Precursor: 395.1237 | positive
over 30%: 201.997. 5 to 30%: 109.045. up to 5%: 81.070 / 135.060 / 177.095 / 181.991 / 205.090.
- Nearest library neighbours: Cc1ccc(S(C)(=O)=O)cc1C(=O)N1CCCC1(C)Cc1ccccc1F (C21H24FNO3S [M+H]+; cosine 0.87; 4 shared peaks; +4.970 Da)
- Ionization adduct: [M+H]+
- Monoisotopic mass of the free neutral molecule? 394.1163
- Formula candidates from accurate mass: C11H22ClF3N6O2S (-0.3 ppm), C19H20F2N2O3S (+0.4 ppm), C14H27Cl2F2N2O2P (+2.3 ppm), C11H27N2O9PS (-2.7 ppm), C10H20F2N4O10 (+4.2 ppm); 92 CHNOPSFCl formulas within 5 ppm
- MolecularFormula: C19H20F2N2O3S
- The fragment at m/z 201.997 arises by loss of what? C12H16FN
- Notable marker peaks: 109.045 = fluorobenzyl
- Structure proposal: NS(=O)(=O)c1cc(C(=O)N2CCCCC2Cc2ccc(F)cc2)ccc1F
- Instrument: Orbitrap ID-X
- Collision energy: 45% (normalized)
